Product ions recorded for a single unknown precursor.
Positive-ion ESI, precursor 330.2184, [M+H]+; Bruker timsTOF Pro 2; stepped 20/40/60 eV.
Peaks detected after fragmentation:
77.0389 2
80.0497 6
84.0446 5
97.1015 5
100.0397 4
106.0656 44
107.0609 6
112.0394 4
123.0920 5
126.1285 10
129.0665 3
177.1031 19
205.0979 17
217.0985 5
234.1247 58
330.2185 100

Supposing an [M+H]+ ion, M works out to 330.2184 - 1.0073 = 329.2111 Da.
Against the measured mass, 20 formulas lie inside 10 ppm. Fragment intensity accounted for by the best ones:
C12H27N9S +0.3 ppm, 82%
C19H27N3O2 +2.4 ppm, 100%
C9H25F2N9O2 +3.6 ppm, 60%
C14H28ClN7 +5.0 ppm, 91%
m/z 100.0397: C4H6NO2+ (C19H27N3O2); unassigned (C14H28ClN7).
Scoring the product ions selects C19H27N3O2 (mass error +2.4 ppm, RDBE 8).
Consistent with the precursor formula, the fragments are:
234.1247 C12H16N3O2+, loss of C7H12
217.0985 C12H13N2O2+, loss of C7H15N
205.0979 C11H13N2O2+, loss of C8H15N
177.1031 C10H13N2O+, loss of C9H15NO
126.1285 C8H16N+, loss of C11H12N2O2
107.0609 C6H7N2+, loss of C13H21NO2
106.0656 C7H8N+, loss of C12H20N2O2
97.1015 C7H13+, loss of C12H15N3O2
80.0497 C5H6N+, loss of C14H22N2O2
Compound: CC1CCC(N2CC(C(=O)NC(C)c3ccncc3)CC2=O)CC1; Formula: C19H27N3O2
